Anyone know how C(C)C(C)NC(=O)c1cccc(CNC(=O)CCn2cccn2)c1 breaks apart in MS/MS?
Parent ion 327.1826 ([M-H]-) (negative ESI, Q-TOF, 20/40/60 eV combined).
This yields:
mz,intensity,formula
67.031,30,C3H3N2-
160.074,5,
259.146,100,C15H19N2O2-
327.183,27,C18H23N4O2-
Collision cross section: 179.8
